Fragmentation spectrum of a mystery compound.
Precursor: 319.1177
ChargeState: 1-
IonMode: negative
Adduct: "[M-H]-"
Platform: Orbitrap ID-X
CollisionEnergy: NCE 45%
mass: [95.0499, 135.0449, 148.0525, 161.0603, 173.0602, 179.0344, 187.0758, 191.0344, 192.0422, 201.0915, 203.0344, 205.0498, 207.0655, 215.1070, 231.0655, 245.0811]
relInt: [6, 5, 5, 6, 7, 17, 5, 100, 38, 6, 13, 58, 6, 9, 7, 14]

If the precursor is [M-H]-, then M = 319.1177 + 1.0073 = 320.1250 Da.
Entry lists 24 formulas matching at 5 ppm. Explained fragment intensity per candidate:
C9H23F2N4O2PS +0.7 ppm, 98%
C8H19F3N6O2S +2.3 ppm, 94%
C15H22F2O3S -2.5 ppm, 91%
C17H20O6 -3.2 ppm, 100%
C17H20O6 is favoured by the fragmentation data (-3.2 ppm; RDBE 8).
Top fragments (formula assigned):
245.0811 C14H13O4-, loss of C3H6O2
215.1070 C14H15O2-, loss of C3H4O4
205.0498 C11H9O4-, loss of C6H10O2
192.0422 C10H8O4-, loss of C7H11O2
191.0344 C10H7O4-, loss of C7H12O2
179.0344 C9H7O4-, loss of C8H12O2
173.0602 C11H9O2-, loss of C6H10O4
Product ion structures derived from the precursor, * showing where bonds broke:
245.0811 *C(C)=CCc1c(O)c2c(c(C)c1OC)COC2=O
205.0498 *Cc1c(O)c2c(c(C)c1OC)COC2=O
192.0422 *c1c(O)c2c(c(C)c1OC)COC2=O
191.0344 *c1c(O)c2c(c(C)c1OC)COC2=O
Assign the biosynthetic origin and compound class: Polyketides; Cyclic polyketides; Phthalide derivatives
Spectrum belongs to mycophenolic acid (C17H20O6); structure given as COc1c(C)c2c(c(O)c1CC=C(C)CCC(=O)O)C(=O)OC2.
